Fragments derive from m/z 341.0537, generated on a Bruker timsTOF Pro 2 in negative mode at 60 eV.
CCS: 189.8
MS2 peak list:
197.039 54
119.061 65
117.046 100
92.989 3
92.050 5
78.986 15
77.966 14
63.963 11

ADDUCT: [M-H]-
NEUTRAL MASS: 342.0605
PRECURSOR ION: C15H15ClFN2O2S-
FRAGMENTS: 197.039 C8H9N2O2S-; 119.061 C7H7N2-; 117.046 C7H5N2-
FORMULA: C15H16ClFN2O2S
RDBE: 8
GROUPS: aniline nitrogen, sulfonamide, benzene ring, aryl fluoride, aryl chloride
SMILES: c1(F)cc(CNc2ccc(CNS(C)(=O)=O)cc2)ccc1Cl
